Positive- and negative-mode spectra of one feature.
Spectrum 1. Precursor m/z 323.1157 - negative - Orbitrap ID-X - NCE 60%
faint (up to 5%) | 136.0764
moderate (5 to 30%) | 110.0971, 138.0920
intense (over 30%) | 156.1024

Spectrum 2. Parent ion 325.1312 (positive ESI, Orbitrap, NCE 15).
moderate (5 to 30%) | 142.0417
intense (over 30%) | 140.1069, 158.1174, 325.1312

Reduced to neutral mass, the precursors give 324.1230 from 323.1157 as [M-H]-, 324.1239 from 325.1312 as [M+H]+.
{"formula": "C16H21ClN2O3", "fragments": "from the [M+H]+ precursor, 158.1174 C8H16NO2+, 142.0417 C7H9ClN+, 140.1069 C8H14NO+", "smiles": "O=C(O)CCC1CCCCN1C(=O)NCc1cccc(Cl)c1"}
